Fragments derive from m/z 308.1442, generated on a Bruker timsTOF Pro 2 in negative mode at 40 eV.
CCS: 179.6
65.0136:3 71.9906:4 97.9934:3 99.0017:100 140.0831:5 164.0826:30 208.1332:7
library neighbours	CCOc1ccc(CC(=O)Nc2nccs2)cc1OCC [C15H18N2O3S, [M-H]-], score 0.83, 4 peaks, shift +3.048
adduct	[M-H]-
candidate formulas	C15H23N3O2S (+1.2 ppm), C10H24ClN7S (+4.0 ppm), C12H21F2N3O4 (+4.7 ppm), C12H22ClF2N5 (-5.5 ppm), C12H27N3O2S2 (-9.7 ppm); 27 CHNOPSFCl formulas within 10 ppm
formula	C15H23N3O2S
precursor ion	C15H22N3O2S-
rdbe	6
smiles	CC(C)C(NC(=O)C1CCCCC1)C(=O)Nc1nccs1
